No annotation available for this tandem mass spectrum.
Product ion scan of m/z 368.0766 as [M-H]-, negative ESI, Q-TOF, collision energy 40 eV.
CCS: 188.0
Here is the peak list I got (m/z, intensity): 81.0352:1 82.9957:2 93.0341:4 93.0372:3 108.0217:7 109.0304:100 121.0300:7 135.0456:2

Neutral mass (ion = [M-H]-): 368.0766 + 1.0073 = 369.0839 Da.
Accurate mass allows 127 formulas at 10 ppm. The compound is C20H16FNO3S (+1.0 ppm, 13 rings plus double bonds).
Annotated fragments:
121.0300 C7H5O2-, loss of C13H10FNOS
108.0217 C6H4O2-, loss of C14H11FNOS
93.0341 C6H5O-, loss of C14H10FNO2S
These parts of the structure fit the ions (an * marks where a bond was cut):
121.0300 *COc1ccccc1O*
108.0217 *Oc1ccccc1O*
Correct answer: c1ccc2c(c1)OCC(C(=O)NC(c1ccc(F)cc1)c1cccs1)O2 with formula C20H16FNO3S
